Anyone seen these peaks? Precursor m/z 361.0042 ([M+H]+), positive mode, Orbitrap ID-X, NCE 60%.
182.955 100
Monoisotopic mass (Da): 359.9970. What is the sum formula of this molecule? C13H9BrN6O2. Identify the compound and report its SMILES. Cn1cc(-c2noc(-c3cc(Br)cc4[nH]c(=O)[nH]c34)n2)cn1.
